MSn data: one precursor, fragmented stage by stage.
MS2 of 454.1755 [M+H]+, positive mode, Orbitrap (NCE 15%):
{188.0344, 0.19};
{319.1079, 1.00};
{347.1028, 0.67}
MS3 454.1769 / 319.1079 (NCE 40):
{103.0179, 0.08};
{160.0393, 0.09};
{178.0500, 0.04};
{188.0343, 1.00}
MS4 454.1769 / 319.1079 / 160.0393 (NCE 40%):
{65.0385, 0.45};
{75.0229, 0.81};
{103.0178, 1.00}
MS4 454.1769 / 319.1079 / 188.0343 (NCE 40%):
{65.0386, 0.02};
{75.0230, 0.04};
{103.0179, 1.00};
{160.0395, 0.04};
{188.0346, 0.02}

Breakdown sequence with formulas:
C27H24N3O4+, minus C8H9NO gives C19H15N2O3+, minus C10H9NO gives C9H6NO2+
C27H24N3O4+, minus C8H9NO gives C19H15N2O3+, minus C9H9N gives C10H6NO3+
Molecular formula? C27H23N3O4. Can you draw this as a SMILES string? c12ccccc1N(C(=O)c1ccc3c(c1)C(=O)N(C)C3=O)C(C(=O)Nc1ccccc1C)CC2.
